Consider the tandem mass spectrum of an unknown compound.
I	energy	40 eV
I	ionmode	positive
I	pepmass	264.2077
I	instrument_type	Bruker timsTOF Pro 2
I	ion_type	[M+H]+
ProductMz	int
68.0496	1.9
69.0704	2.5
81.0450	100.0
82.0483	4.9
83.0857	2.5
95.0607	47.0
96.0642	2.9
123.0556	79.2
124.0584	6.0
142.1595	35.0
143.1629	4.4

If [M+H]+ is correct, the neutral compound is 264.2077 - 1.0073 = 263.2004 Da.
Candidates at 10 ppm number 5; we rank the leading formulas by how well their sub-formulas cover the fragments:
C15H25N3O +2.5 ppm, 94%
C13H30NO2P -3.8 ppm, 93%
C14H30ClNO -4.4 ppm, 40%
C12H26FN3O2 -1.8 ppm, 14%
Coverage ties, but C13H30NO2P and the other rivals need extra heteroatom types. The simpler C15H25N3O is right (+2.5 ppm; RDBE 5).
Assigned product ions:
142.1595 C9H20N+, loss of C6H6N2O
123.0556 C6H7N2O+, loss of C9H19N
95.0607 C5H7N2+, loss of C10H19NO
81.0450 C4H5N2+, loss of C11H21NO
Bond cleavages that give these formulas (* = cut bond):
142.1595 *N1CCCC(C(C)C)CC1
123.0556 *C(=O)CCc1c[nH]cn1
95.0607 *CCc1c[nH]cn1
81.0450 *Cc1c[nH]cn1
These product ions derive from CC(C)C1CCCN(C(=O)CCc2c[nH]cn2)CC1, molecular formula C15H25N3O.
